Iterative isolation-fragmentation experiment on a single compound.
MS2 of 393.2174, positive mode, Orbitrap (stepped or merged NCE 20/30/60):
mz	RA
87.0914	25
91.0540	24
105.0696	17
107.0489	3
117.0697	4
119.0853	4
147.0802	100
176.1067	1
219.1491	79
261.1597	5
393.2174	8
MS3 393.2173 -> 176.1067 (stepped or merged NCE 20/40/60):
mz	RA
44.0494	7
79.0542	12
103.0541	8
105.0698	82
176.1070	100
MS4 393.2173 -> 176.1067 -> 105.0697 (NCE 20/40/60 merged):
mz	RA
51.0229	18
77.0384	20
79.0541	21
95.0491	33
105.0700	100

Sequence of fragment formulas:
C24H29N2O3+ -(C13H15NO2)-> C11H14NO+ -(C3H5NO)-> C8H9+
- Adduct: [M+H]+
- What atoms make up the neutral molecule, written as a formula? C24H28N2O3
- Which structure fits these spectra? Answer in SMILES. COc1cccc2c1C(C(=O)N1CCN(C(=O)Cc3ccccc3C)CC1)CC2
